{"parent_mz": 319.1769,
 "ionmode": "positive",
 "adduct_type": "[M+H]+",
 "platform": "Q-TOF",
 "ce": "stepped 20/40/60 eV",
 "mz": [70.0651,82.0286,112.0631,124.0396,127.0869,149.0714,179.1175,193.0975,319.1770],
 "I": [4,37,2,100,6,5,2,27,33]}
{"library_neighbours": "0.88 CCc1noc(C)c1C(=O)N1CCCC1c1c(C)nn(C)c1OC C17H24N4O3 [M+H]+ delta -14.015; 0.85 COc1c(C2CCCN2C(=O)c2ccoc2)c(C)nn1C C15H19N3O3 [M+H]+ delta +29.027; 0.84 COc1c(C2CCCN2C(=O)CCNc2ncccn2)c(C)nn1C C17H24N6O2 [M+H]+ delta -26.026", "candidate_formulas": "C16H22N4O3 (+1.4 ppm), C14H24F2N4S (+2.0 ppm), C12H26F3N2O2P (+3.8 ppm), C15H27ClN2O3 (-4.4 ppm); 24 CHNOPSFCl formulas within 10 ppm", "formula": "C16H22N4O3", "groups": "amide, methoxy, pyrrolidine, pyrazole", "smiles": "COc1c(C2CCCN2C(=O)c2c(C)noc2C)c(C)nn1C", "name": "4-[2-(5-methoxy-1,3-dimethyl-1H-pyrazol-4-yl)pyrrolidine-1-carbonyl]-3,5-dimethyl-1,2-oxazole"}
